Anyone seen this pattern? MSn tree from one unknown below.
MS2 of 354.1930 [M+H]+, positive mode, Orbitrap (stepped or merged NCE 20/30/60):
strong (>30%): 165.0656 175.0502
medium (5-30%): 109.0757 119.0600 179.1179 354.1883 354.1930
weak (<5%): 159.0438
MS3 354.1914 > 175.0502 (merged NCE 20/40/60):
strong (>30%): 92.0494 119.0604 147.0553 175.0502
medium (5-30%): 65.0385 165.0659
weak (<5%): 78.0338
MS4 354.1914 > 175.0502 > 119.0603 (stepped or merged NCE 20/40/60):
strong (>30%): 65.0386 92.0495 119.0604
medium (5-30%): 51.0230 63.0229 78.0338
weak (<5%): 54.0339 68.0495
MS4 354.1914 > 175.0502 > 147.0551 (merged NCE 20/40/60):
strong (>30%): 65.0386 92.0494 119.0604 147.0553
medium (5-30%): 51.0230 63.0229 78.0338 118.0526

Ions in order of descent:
C19H24N5O2+ -(C10H17N3)-> C9H7N2O2+ -(C2O2)-> C7H7N2+
C19H24N5O2+ -(C10H17N3)-> C9H7N2O2+ -(CO)-> C8H7N2O+
Write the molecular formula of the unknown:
C19H23N5O2
Structure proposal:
CCn1cc(C2CCN(C(=O)c3ccc4[nH]c(=O)n(C)c4c3)CC2)cn1
